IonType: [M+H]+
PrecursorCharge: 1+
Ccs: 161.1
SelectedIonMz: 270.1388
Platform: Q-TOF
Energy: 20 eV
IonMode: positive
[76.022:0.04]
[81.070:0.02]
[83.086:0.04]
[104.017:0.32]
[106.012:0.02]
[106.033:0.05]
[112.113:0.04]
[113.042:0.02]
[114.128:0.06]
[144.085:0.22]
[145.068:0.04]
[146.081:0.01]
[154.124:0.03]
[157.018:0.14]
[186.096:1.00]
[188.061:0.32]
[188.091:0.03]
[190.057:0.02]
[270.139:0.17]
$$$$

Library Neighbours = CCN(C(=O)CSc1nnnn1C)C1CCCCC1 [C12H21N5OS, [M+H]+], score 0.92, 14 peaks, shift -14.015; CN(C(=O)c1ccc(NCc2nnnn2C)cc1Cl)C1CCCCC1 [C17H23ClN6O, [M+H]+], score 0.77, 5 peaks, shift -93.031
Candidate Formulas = C11H25ClNO2P (+1.4 ppm), C11H19N5OS (+1.8 ppm), C9H21FN3O3P (+4.0 ppm), C13H17F2N3O (-9.1 ppm); 15 CHNOPSFCl formulas within 10 ppm
Formula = C11H19N5OS
Precursor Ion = C11H20N5OS+
Fragments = 188.061 C5H10N5OS+; 186.096 C9H16NOS+; 157.018 C4H5N4OS+; 144.085 C7H14NS+; 104.017 C3H6NOS+
Smiles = CN(C(=O)CSc1nnnn1C)C1CCCCC1
